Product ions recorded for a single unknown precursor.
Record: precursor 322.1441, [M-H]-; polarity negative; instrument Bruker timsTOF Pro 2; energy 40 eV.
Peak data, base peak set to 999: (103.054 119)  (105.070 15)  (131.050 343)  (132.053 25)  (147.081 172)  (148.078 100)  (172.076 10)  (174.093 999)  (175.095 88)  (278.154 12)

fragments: 174.093 C11H12NO-; 148.078 C9H10NO-; 131.050 C9H7O-; 103.054 C8H7-
formula: C20H21NO3
rdbe: 11
smiles: O=C(CCc1ccccc1C(=O)O)NC1CC(c2ccccc2)C1
